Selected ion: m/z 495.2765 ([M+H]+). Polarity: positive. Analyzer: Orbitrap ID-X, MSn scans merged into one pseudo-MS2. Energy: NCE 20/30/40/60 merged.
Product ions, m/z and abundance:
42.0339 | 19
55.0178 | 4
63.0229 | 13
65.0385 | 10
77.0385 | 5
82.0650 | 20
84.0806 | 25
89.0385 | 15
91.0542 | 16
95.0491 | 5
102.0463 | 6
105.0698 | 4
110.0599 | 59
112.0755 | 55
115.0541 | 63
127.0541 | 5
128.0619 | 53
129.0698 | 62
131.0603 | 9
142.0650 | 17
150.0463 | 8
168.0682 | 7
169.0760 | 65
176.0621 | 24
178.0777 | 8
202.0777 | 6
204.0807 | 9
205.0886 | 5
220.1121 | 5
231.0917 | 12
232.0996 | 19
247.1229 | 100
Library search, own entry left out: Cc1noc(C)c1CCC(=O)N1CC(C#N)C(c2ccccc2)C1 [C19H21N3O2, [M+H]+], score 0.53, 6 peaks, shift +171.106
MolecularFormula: C31H34N4O2
What's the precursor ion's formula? C31H35N4O2+
Major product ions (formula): 247.1229 C17H15N2+, 169.0760 C11H9N2+, 129.0698 C10H9+, 112.0755 C6H10NO+, 110.0599 C6H8NO+
Candidate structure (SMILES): CCC(=C(c1ccc(OCCNCC=CC(=O)N(C)C)cc1)c1ccc2[nH]ncc2c1)c1ccccc1
